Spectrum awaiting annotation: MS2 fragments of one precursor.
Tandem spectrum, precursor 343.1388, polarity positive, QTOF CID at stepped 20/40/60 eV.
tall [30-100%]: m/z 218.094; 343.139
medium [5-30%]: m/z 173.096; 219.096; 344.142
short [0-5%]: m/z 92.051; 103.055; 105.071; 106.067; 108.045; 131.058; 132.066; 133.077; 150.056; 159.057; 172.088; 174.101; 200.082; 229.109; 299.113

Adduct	[M+H]+
Neutral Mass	342.1304
Precursor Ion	C15H18F3N4O2+
Fragments	299.113 C13H14F3N4O+
Formula	C15H17F3N4O2
Rdbe	8
Groups	amide; alcohol; benzene ring; trifluoromethyl
Smiles	Cc1nc(C)n(-c2ccc(C(=O)N(CCO)CC(F)(F)F)cc2)n1
